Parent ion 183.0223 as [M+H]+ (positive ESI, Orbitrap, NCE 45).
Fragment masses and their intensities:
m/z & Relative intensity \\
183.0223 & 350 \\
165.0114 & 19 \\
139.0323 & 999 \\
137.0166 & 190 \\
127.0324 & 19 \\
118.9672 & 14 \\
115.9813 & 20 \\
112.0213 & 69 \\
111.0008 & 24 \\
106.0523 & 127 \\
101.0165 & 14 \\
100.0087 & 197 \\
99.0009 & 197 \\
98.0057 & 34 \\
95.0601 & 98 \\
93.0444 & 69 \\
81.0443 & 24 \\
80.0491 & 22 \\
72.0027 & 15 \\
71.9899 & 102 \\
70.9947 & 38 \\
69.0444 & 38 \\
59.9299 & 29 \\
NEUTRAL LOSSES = CO2 (carbon dioxide) to 139.0323, CH2O2 (formic acid (or H2O + CO)) to 137.0166
FORMULA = C7H6N2O2S
GROUPS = carboxylic acid, imidazole, thiazole
SMILES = Cc1c(C(=O)O)sc2nccn12
